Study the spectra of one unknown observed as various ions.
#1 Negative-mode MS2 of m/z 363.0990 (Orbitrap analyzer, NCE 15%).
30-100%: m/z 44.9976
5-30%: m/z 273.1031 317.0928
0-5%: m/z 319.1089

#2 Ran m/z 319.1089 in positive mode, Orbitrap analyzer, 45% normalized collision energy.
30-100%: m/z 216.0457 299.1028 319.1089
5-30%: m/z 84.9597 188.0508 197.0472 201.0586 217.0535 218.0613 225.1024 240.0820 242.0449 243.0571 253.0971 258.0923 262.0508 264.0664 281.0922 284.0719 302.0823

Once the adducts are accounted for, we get 318.1008 from 363.0990 as [M+HCOO]-; 318.1016 from 319.1089 as [M+H]+.
formula	C16H15FN2O4
fragments	from the [M+HCOO]- precursor, 317.0928 C16H14FN2O4-; 44.9976 CHO2-
class	Quinolines and derivatives / Quinoline carboxylic acids
smiles	CC1COc2c(C3(N)CC3)c(F)cc3c(=O)c(C(=O)O)cn1c23
name	Pazufloxacin
